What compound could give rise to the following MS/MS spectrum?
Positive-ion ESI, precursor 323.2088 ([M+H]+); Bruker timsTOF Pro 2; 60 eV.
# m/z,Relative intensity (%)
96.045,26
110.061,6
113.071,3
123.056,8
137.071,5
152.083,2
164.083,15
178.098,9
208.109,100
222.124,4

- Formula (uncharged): C16H26N4O3
- Elucidated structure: Cc1nc(N2CCOCC2)[nH]c(=O)c1CCC(=O)NCC(C)C
